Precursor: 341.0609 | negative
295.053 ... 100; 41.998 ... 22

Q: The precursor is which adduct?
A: [M+HCOO]-
Q: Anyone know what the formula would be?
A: C10H11F3N2O5
Q: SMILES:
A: O=c1[nH]c(=O)n(C2CC(O)C(CO)O2)cc1C(F)(F)F
Q: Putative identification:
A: Trifluridine
Q: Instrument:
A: Orbitrap ID-X
Q: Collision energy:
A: merged NCE 15/20/60
